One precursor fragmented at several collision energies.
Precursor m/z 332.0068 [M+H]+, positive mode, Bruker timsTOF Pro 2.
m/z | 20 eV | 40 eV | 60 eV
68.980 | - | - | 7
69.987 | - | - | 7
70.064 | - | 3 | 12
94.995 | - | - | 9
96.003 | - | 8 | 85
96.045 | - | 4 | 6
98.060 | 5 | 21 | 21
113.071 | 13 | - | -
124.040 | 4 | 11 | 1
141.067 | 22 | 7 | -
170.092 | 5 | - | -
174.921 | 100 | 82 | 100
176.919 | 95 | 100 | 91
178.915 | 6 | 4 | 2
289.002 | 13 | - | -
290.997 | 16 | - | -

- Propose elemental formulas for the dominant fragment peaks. 289.002 C10H14BrN2OS+, 174.921 C5H4BrS+, 141.067 C6H9N2O2+, 124.040 C6H6NO2+, 113.071 C5H9N2O+, 98.060 C5H8NO+, 96.003 C5H4S+, 70.064 C4H8N+
- Formula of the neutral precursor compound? C11H14BrN3O2S
- Candidate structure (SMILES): NC(=O)C1CCN(C(=O)NCc2cc(Br)cs2)C1
